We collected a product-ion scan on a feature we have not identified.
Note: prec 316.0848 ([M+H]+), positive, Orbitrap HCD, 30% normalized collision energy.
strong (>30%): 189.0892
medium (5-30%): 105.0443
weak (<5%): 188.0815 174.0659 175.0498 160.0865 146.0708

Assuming [M+H]+, what neutral mass results? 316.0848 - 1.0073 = 315.0775 Da.
formula_candidates=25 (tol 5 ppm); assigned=C16H14ClN3O2; error=+0.2 ppm; rdbe=11
Diagnostic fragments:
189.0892 C10H11N3O+, loss of C6H4ClO
188.0815 C10H10N3O+, loss of C6H5ClO
174.0659 C9H8N3O+, loss of C7H7ClO
Candidate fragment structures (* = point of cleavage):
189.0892 *C(C)(C)c1nc(-c2ccncc2)no1
188.0815 *C(C)(C)c1nc(-c2ccncc2)no1
Verdict: CC(C)(Oc1ccc(Cl)cc1)c1nc(-c2ccncc2)no1 (formula C16H14ClN3O2).
